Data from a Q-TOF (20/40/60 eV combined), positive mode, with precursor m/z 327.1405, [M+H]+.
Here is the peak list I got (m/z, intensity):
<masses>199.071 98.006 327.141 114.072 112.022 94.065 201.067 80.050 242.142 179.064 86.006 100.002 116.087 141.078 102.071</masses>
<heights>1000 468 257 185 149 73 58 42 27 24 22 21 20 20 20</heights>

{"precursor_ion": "C13H20FN6OS+", "formula": "C13H19FN6OS", "smiles": "CN(Cc1nc(=O)[nH][nH]1)CC1CC(F)CN1Cc1nccs1"}
